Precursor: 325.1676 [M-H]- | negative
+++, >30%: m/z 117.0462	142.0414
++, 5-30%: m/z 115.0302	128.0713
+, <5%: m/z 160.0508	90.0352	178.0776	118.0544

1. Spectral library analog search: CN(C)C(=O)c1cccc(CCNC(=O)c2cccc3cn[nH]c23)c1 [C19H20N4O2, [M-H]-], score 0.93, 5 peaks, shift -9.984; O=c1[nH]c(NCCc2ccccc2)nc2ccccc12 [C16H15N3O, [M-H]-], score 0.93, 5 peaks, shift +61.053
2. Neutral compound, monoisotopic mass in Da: 326.1743
3. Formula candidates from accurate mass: C13H25F3N4S (-1.0 ppm), C18H22N4O2 (+1.8 ppm), C14H27FO7 (+2.4 ppm), C15H26N4O2S (-8.5 ppm), C16H21F3N4 (+9.3 ppm); 32 CHNOPSFCl formulas within 10 ppm
4. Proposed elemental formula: C18H22N4O2
5. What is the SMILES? O=C(NC1(C(=O)NCC2CC2)CCCC1)c1cccc2cn[nH]c12
6. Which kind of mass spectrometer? Bruker timsTOF Pro 2
7. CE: 60 eV
8. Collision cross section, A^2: 179.7
